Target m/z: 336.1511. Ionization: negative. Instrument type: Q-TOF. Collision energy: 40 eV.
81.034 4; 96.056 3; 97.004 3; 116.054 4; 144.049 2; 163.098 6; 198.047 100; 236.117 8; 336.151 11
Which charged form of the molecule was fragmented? [M-H]-
Formula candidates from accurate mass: C10H18F3N9O (-0.8 ppm), C20H20FN3O (-2.0 ppm), C15H23N5O2S (+3.4 ppm), C17H21F2N3O2 (-5.4 ppm), C12H21F2N5O4 (+6.6 ppm); 37 CHNOPSFCl formulas within 10 ppm
Neutral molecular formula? C15H23N5O2S
Groups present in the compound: lactam; urea; thioether; pyrazole
Assigned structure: Cn1ccc(N2CCCC(NC(=O)NCC3CCSC3)C2=O)n1
